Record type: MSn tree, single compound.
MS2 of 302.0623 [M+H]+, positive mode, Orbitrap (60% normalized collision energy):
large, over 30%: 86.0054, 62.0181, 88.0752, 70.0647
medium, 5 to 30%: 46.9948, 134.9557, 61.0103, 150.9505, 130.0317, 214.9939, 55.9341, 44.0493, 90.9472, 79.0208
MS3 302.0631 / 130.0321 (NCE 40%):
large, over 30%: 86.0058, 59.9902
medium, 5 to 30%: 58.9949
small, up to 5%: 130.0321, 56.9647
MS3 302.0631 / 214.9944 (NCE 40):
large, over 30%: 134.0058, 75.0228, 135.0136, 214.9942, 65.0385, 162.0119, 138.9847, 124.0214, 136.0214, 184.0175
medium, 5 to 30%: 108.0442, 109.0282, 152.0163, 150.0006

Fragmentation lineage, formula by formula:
C11H16N3O3S2+, minus C6H8N2O2S gives C5H8NOS+
C11H16N3O3S2+, minus C4H9NO gives C7H7N2O2S2+
{"formula": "C11H15N3O3S2", "smiles": "NS(=O)(=O)c1ccc(NC(=S)N2CCOCC2)cc1", "name": "N-(4-sulfamoylphenyl)morpholine-4-carbothioamide"}
